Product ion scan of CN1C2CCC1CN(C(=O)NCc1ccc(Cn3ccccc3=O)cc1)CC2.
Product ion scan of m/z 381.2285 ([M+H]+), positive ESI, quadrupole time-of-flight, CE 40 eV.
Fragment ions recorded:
Peak m/z, Intensity, Ion
98.097, 0.02, C6H12N+
99.056, 0.03, C4H7N2O+
110.097, 0.04, C7H12N+
111.056, 0.07, C5H7N2O+
113.071, 0.03, C5H9N2O+
125.071, 0.04, 
139.123, 0.03, C8H15N2+
141.139, 0.29, C8H17N2+
146.061, 0.03, C9H8NO+
167.118, 1.00, C9H15N2O+
198.092, 0.11, C13H12NO+
286.192, 0.07, C17H24N3O+
